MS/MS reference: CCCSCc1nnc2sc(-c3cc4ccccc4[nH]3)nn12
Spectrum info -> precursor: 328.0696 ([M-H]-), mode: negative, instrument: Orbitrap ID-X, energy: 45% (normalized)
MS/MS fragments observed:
mz,intensity
57.975,127
83.991,54
111.997,73
141.045,999
155.048,226
253.042,133
328.068,21
